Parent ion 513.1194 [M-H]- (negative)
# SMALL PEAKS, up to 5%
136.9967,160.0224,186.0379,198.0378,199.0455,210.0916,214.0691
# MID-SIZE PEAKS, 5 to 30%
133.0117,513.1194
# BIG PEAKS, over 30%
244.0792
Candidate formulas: C25H33Cl2O3PS (+0.3 ppm), C22H28ClN2O8P (-1.0 ppm), C13H30ClF2N8O3PS2 (-1.9 ppm), C25H21F3N4O3S (-3.8 ppm), C24H21F6N2O2P (+4.3 ppm); 271 CHNOPSFCl formulas within 5 ppm
Give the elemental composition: C25H21F3N4O3S
Compound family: Azoles / Oxadiazoles
Structural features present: amide, benzene ring, thiazole, trifluoromethyl
Can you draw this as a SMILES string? c1(-c2cccc(C(=O)NCC3(c4nc(-c5ccccc5)cs4)CCOCC3)c2)noc(C(F)(F)F)n1
MS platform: Orbitrap ID-X, MSn scans merged into one pseudo-MS2
CE: stepped or merged NCE 20/30/40/60
